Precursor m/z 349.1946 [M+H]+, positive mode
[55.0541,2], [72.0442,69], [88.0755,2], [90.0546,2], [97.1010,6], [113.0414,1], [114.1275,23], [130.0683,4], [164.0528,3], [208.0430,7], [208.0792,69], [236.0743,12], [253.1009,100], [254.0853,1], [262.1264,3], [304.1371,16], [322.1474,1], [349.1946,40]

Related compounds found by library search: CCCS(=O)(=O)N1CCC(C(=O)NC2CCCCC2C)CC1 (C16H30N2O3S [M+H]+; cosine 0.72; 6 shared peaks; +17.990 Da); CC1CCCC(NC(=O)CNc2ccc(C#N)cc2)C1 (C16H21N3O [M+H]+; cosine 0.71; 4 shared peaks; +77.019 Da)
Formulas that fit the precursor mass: C19H28N2O2S (+0.5 ppm), C9H26F2N8O2S (+1.6 ppm), C16H29FN2O3S (-2.8 ppm), C14H28F4N2OS (+4.2 ppm), C17H33O3PS (-4.2 ppm); 21 CHNOPSFCl formulas within 5 ppm
Which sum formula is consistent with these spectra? C19H28N2O2S
Can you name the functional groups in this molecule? amide; thiophene
Compound: N5-CYCLOHEPTYL-N2,N2-DIMETHYL-4,5,6,7-TETRAHYDRO-1-BENZOTHIOPHENE-2,5-DICARBOXAMIDE
Enter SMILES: CN(C)C(=O)c1cc2c(s1)CCC(C(=O)NC1CCCCCC1)C2
MS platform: Orbitrap ID-X
Collision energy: NCE 30
